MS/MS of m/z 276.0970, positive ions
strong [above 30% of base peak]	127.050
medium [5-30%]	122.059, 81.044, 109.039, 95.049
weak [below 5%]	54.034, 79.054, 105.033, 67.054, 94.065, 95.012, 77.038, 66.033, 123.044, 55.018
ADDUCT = [M+H]+
CANDIDATE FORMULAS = C8H14ClN7O2 (-0.1 ppm), C8H13F4N3O3 (+1.5 ppm), C14H14FN3S (+1.7 ppm), C13H13N3O4 (-3.2 ppm), C7H18ClN3O6 (+4.8 ppm); 12 CHNOPSFCl formulas within 5 ppm
FORMULA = C13H13N3O4
FRAGMENTS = 122.059 C7H8NO+; 109.039 C5H5N2O+; 95.049 C6H7O+; 81.044 C4H5N2+; 54.034 C3H4N+
SMILES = c1coc2c1C(C(=O)O)N(C(=O)c1cnc(C)[nH]1)CC2
NAME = 5-(2-methyl-1H-imidazole-4-carbonyl)-4H,5H,6H,7H-furo[3,2-c]pyridine-4-carboxylic acid
INSTRUMENT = Orbitrap ID-X
COLLISION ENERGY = NCE 60
